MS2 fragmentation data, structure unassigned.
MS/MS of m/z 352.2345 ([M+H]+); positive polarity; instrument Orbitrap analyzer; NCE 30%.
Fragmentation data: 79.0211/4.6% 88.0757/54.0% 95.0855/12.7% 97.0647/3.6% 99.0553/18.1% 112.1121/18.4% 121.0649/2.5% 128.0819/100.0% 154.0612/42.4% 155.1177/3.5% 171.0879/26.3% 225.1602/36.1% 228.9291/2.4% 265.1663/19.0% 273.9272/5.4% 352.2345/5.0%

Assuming [M+H]+, what neutral mass results? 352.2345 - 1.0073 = 351.2272 Da.
Even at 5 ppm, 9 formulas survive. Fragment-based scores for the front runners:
C17H29N5O3 +0.5 ppm, 96%
C12H30ClN9O +3.0 ppm, 78%
C11H30N9O2P +3.5 ppm, 84%
Given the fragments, C17H29N5O3 is the most plausible formula (+0.5 ppm; RDBE 6).
Proposed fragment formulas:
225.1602 C12H21N2O2+, loss of C5H9N3O
171.0879 C6H11N4O2+, loss of C11H19NO
154.0612 C6H8N3O2+, loss of C11H22N2O
128.0819 C5H10N3O+, loss of C12H20N2O2
88.0757 C4H10NO+, loss of C13H20N4O2
So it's Cc1noc(CCNC(=O)NCC2(N3CCOCC3)CCCCC2)n1, which fits C17H29N5O3.
